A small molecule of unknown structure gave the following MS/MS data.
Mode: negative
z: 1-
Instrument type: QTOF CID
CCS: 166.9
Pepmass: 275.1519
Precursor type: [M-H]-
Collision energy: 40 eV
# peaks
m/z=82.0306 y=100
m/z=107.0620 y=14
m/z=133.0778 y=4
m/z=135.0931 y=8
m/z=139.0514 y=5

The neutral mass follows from [M-H]- as 275.1519 + 1.0073 = 276.1592 Da.
Candidates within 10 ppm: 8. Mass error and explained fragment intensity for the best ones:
C14H20N4O2 +2.0 ppm, 100%
C11H21FN4O3 -2.1 ppm, 97%
C12H25N2O3P -4.0 ppm, 97%
Rather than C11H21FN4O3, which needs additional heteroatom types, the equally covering C14H20N4O2 is selected (+2.0 ppm, RDBE 7).
Product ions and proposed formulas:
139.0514 C6H7N2O2-, loss of C8H12N2
135.0931 C8H11N2-, loss of C6H8N2O2
133.0778 C8H9N2-, loss of C6H10N2O2
107.0620 C6H7N2-, loss of C8H12N2O2
82.0306 C4H4NO-, loss of C10H15N3O
Possible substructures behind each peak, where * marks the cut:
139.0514 *C(=O)NCC1CNC(=O)C1
135.0931 *c1c(CC)ncnc1CC
133.0778 *c1c(CC)ncnc1CC
82.0306 *C1CNC(=O)C1
Top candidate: 4,6-diethyl-N-[(5-oxopyrrolidin-3-yl)methyl]pyrimidine-5-carboxamide, C14H20N4O2, SMILES CCc1ncnc(CC)c1C(=O)NCC1CNC(=O)C1
